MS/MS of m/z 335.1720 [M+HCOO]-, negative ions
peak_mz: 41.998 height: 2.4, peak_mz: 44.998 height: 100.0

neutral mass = 290.1743
candidate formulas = C15H30OS2 (0.0 ppm), C15H22N4O2 (-1.7 ppm), C8H22N10S (-4.0 ppm); 7 CHNOPSFCl formulas within 5 ppm
formula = C15H22N4O2
precursor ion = C16H23N4O4-
smiles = C(C)(C)n1cc(C(=O)NC(C)(C)c2c(C)noc2C)cn1
instrument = Orbitrap ID-X
collision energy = NCE 60%
